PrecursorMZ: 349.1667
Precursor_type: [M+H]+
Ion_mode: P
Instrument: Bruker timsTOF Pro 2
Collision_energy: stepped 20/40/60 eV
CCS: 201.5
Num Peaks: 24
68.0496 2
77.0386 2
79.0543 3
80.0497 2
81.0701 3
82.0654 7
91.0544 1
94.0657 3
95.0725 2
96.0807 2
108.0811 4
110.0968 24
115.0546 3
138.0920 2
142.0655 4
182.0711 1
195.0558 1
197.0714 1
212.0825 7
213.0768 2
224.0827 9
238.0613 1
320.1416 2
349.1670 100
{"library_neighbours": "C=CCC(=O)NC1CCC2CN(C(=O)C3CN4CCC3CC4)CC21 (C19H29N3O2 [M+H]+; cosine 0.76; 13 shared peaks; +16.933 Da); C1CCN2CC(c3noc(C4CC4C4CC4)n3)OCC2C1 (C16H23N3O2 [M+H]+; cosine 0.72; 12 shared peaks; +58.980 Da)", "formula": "C20H20N4O2", "fragments": "224.0827 C13H10N3O+; 212.0825 C12H10N3O+; 142.0655 C10H8N+; 110.0968 C7H12N+; 108.0811 C7H10N+; 82.0654 C5H8N+; 81.0701 C6H9+", "diagnostic_ions": "77.0386 = phenyl", "smiles": "c1ccc(Oc2ccc(-c3noc(C45CCCN(CC4)C5)n3)cn2)cc1", "name": "5-[3-(6-phenoxypyridin-3-yl)-1,2,4-oxadiazol-5-yl]-1-azabicyclo[3.2.1]octane"}
